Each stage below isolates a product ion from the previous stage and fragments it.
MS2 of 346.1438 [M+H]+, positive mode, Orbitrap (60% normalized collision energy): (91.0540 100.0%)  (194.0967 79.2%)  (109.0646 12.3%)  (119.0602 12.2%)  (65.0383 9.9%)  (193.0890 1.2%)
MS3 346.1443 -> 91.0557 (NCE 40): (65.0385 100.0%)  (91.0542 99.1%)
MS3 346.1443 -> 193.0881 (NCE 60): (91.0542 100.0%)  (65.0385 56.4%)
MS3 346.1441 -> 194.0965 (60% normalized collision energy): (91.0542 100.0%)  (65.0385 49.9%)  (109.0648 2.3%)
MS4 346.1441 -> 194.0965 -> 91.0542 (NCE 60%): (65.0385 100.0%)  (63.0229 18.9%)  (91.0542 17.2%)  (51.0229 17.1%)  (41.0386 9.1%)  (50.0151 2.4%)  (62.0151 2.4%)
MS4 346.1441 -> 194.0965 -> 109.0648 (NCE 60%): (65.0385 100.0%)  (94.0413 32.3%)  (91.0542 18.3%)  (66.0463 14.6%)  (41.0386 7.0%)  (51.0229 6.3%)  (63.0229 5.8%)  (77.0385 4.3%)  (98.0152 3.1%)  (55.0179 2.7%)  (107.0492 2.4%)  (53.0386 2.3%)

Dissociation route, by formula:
C22H20NO3+ -(C8H9O3)-> C14H11N+
C22H20NO3+ -(C8H8O3)-> C14H12N+ -(C7H5N)-> C7H7+
{"formula": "C22H19NO3", "smiles": "COC(=O)c1ccccc1OC(=Nc1ccc(C)cc1)c1ccccc1"}
